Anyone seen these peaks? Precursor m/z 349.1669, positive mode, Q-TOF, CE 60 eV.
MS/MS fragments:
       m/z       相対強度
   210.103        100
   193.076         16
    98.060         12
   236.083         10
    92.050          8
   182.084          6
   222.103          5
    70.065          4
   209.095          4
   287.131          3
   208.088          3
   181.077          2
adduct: [M+H]+
formula: C20H20N4O2
rdbe: 13
smiles: CC(=O)N1CCC(C(=O)Nc2cccc(-c3nc4ccccc4[nH]3)c2)C1
